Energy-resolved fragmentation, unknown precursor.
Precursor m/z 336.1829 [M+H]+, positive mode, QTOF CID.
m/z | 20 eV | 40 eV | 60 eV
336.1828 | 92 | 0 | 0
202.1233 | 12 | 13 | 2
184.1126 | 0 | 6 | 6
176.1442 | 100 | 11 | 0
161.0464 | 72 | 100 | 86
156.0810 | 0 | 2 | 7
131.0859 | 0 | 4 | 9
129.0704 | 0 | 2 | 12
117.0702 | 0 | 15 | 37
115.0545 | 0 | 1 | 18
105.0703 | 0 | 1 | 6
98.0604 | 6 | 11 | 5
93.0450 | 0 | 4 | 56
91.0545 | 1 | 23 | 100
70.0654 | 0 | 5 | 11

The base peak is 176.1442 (C12H18N+) when the collision energy is low and 91.0545 (C7H7+) when it is high.
1. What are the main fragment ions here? 202.1233 C13H16NO+, 176.1442 C12H18N+, 161.0464 C7H5N4O+, 129.0704 C10H9+, 117.0702 C9H9+, 115.0545 C9H7+, 98.0604 C5H8NO+, 93.0450 C5H5N2+
2. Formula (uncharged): C19H21N5O
3. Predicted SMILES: O=C(Nc1nnc2ccccn12)N1CCCC1CCc1ccccc1
